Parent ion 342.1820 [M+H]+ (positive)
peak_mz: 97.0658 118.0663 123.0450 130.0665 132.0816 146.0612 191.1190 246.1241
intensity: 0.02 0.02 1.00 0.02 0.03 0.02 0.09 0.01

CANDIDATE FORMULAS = C19H23N3O3 (+2.3 ppm), C18H28ClNO3 (-3.1 ppm), C9H21F2N9O3 (+3.5 ppm), C14H29F2N3S2 (-7.0 ppm); 41 CHNOPSFCl formulas within 10 ppm
FORMULA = C19H23N3O3
FRAGMENTS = 191.1190 C11H15N2O+, 132.0816 C9H10N+, 123.0450 C7H7O2+
NAME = N-{[(2R,3S)-1-ethyl-5-oxo-2-(pyridin-3-yl)pyrrolidin-3-yl]methyl}-3,5-dimethylfuran-2-carboxamide
SMILES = C1C(=O)N(CC)C(c2cccnc2)C1CNC(=O)c1oc(C)cc1C
INSTRUMENT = Bruker timsTOF Pro 2
COLLISION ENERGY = 40 eV
CCS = 189.6
